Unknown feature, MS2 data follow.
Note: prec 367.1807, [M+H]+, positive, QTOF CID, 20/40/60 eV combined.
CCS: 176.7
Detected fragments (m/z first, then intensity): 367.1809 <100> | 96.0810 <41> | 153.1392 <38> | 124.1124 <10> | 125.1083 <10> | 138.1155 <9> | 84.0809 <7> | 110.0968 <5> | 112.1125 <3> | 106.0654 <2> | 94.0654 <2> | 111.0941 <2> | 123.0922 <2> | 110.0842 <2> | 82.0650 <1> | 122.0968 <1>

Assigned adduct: [M+H]+. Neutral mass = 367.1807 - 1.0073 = 366.1734 Da.
Exam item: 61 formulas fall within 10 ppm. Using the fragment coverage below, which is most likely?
C25H22N2O +0.6 ppm, 91%
C17H26N4O3S +2.4 ppm, 91%
C20H22F4N2 +4.1 ppm, 91%
Although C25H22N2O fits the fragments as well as C17H26N4O3S does, the formula is C17H26N4O3S (+2.4 ppm, RDBE 7).
Fragments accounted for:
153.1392 C9H17N2+, loss of C8H10N2O3S
138.1155 C8H14N2+, loss of C9H13N2O3S
125.1083 C7H13N2+, loss of C10H14N2O3S
124.1124 C8H14N+, loss of C9H13N3O3S
110.0968 C7H12N+, loss of C10H15N3O3S
96.0810 C6H10N+, loss of C11H17N3O3S
84.0809 C5H10N+, loss of C12H17N3O3S
Confirmed: CC1CN2CCCC2CN1CC(=O)NCc1ccc(S(N)(=O)=O)cc1 (C17H26N4O3S).
Stereochemistry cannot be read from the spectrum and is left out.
